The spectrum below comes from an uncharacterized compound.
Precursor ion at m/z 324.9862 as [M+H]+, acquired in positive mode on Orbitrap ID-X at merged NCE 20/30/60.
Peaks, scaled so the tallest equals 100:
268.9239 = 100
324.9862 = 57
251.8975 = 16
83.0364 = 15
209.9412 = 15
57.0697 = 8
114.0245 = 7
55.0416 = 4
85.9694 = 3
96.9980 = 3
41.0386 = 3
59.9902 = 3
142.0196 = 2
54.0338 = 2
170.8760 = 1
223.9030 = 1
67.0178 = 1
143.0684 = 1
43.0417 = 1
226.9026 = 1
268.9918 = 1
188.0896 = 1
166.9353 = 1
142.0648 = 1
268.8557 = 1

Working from [M+H]+: M = 324.9862 - 1.0073 = 323.9789 Da.
Allowing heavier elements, C9H13IN2OS fits at -1.3 ppm (RDBE 4).
Sub-formulas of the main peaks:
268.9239 C5H6IN2OS+, loss of butene (C4H8)
251.8975 C5H3INOS+, loss of C4H11N
114.0245 C4H6N2S+, loss of C5H8IO
57.0697 C4H9+, loss of C5H5IN2OS; butyl cation
Give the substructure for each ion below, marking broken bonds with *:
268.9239 *Sc1nc(=O)c(I)c(C)[nH]1
57.0697 *CCCC
The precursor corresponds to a C9H13IN2OS species with structure Cc1[nH]c(SCCCC)nc(=O)c1I.
